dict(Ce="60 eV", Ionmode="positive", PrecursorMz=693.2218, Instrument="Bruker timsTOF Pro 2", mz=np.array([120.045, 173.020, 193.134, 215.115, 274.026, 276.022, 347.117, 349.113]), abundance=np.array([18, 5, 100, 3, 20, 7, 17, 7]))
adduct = [2M+H]+
neutral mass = 346.1084
fragments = 274.026 C14H9ClNO3+, 193.134 C11H17N2O+, 120.045 C7H6NO+
formula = C18H19ClN2O3
rdbe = 10
groups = amide, phenol, benzene ring, aryl chloride
smiles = CCN(CC)C(=O)c1cccc(NC(=O)c2cc(Cl)ccc2O)c1
name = 5-chloro-N-[3-(diethylcarbamoyl)phenyl]-2-hydroxybenzamide
